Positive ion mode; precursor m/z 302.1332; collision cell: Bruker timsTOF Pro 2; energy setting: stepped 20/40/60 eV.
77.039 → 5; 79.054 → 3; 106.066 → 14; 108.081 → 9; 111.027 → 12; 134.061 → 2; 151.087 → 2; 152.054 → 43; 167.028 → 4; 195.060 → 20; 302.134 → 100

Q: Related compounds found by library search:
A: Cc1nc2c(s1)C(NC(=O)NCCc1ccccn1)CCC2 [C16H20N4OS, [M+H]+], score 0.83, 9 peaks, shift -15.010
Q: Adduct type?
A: [M+H]+
Q: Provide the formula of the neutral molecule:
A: C16H19N3OS
Q: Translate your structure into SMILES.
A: Cc1nc2c(s1)C(NC(=O)c1cc(C)c(C)cn1)CCC2
